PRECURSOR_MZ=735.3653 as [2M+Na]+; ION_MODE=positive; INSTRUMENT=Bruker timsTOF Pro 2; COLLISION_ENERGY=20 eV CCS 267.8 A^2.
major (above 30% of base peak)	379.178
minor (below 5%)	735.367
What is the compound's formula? C16H28N4O3S
